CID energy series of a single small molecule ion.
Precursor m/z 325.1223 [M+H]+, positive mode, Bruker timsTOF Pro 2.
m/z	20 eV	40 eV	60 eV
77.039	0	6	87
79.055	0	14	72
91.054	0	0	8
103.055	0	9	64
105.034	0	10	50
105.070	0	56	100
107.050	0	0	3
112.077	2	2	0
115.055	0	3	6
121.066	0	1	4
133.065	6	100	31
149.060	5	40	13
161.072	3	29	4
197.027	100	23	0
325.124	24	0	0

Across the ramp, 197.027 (C9H9O3S+) is the base peak at the low end and 105.070 (C8H9+) at the high end.
Main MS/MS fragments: 197.027 C9H9O3S+, 133.065 C9H9O+, 105.070 C8H9+, 105.034 C7H5O+, 103.055 C8H7+, 79.055 C6H7+, 77.039 C6H5+. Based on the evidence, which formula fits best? C15H20N2O4S. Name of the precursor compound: N-(2-methyl-6-oxopiperidin-3-yl)-3,4-dihydro-2H-1-benzopyran-6-sulfonamide. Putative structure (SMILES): c1c(S(=O)(=O)NC2CCC(=O)NC2C)ccc2c1CCCO2.
